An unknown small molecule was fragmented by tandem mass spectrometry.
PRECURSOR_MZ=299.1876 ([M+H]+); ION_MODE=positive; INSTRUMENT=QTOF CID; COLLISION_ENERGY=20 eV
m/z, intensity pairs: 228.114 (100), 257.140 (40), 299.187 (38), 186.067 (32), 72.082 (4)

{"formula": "C17H22N4O", "smiles": "c1cccc(-c2cc(NC(=O)N3CCCC3)n(C(C)C)n2)c1"}
